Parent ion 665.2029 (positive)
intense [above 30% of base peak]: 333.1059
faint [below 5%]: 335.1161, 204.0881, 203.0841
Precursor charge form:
[2M+H]+
Formula:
C17H14F2N2O3
Instrument:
Bruker timsTOF Pro 2
Energy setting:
40 eV
CCS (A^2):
277.1
